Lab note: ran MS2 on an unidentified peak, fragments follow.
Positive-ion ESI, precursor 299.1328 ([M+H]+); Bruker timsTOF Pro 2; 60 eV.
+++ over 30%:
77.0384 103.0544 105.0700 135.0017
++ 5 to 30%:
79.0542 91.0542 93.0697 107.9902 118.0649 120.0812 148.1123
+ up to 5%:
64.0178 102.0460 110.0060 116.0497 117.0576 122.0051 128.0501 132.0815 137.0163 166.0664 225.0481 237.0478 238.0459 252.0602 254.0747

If [M+H]+ is correct, the neutral compound is 299.1328 - 1.0073 = 298.1255 Da.
30 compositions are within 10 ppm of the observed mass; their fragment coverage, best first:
C16H18N4S +1.0 ppm, 100%
C13H19FN4OS -2.8 ppm, 99%
C14H20FN2O2P +3.0 ppm, 97%
C15H23ClN2S -5.1 ppm, 97%
Scoring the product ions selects C16H18N4S (mass error +1.0 ppm, RDBE 10).
How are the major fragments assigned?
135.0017 C6H3N2S+, loss of C10H16N2
105.0700 C8H9+, loss of C8H10N4S
103.0544 C8H7+, loss of C8H12N4S
79.0542 C6H7+, loss of C10H12N4S
77.0384 C6H5+, loss of C10H14N4S; phenyl
Each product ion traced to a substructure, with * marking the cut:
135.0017 *c1ncnc2ccsc12
105.0700 *Cc1ccccc1C*
103.0544 *Cc1ccccc1C*
79.0542 *c1ccccc1*
Everything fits CN(C)Cc1ccccc1CNc1ncnc2ccsc12, a C16H18N4S molecule.
